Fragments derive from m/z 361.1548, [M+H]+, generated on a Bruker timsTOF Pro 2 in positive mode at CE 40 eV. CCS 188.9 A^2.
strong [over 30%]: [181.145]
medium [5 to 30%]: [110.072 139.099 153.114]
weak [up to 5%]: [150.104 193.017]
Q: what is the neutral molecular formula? C17H21ClN6O. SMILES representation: CCCN(Cc1n[nH]c(CC)n1)Cc1nnc(-c2ccccc2Cl)o1. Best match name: {[5-(2-chlorophenyl)-1,3,4-oxadiazol-2-yl]methyl}[(5-ethyl-1H-1,2,4-triazol-3-yl)methyl]propylamine.
